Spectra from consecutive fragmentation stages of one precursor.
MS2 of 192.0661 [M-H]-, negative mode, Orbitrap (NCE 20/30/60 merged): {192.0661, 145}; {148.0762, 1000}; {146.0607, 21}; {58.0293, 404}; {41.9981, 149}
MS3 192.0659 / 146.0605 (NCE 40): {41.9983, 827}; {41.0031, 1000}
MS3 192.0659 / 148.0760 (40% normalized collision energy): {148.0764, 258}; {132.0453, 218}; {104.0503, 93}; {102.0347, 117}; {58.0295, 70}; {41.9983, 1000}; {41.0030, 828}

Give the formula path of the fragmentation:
C10H10NO3-, minus CH2O2 gives C9H8NO-
C10H10NO3-, minus CO2 gives C9H10NO-
1. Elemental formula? C10H11NO3
2. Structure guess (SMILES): OC(=O)c1ccc(CNC(C)=O)cc1
3. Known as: 4-(acetamidomethyl)benzoic acid
